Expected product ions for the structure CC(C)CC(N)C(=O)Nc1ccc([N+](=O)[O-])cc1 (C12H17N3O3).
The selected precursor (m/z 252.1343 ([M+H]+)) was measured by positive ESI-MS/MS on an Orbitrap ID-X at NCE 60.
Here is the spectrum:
41.0384 17 C3H5+
43.0540 26 C3H7+
44.0493 93 C2H6N+
69.0695 3 C5H9+
86.0960 100 C5H12N+
